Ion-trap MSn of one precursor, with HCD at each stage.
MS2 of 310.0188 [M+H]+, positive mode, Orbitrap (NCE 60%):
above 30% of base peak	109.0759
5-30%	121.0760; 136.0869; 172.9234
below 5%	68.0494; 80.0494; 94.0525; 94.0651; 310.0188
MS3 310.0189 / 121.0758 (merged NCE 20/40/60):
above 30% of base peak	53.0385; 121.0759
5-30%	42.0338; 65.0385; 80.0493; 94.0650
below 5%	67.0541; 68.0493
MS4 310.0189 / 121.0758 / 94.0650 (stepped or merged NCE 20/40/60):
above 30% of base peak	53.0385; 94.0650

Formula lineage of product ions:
C12H13BrN3O2+, minus C5H4BrNO2 gives C7H9N2+, minus CHN gives C6H8N+
formula	C12H12BrN3O2
smiles	Cn1cnc2c1CN(C(=O)c1ccc(Br)o1)CC2
name	5-(5-BROMOFURAN-2-CARBONYL)-3-METHYL-3H,4H,5H,6H,7H-IMIDAZO[4,5-C]PYRIDINE
